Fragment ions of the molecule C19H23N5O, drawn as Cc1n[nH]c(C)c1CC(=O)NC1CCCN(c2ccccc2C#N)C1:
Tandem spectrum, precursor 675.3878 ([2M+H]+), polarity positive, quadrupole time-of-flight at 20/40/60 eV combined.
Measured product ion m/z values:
tall (>30%): 338.1976 [C19H24N5O+] | medium (5-30%): 109.0766 [C6H9N2+] 185.1081 [C12H13N2+] 202.1342 [C12H16N3+] | short (<5%): 220.1454 [C12H18N3O+]
CCS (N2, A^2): 269.6
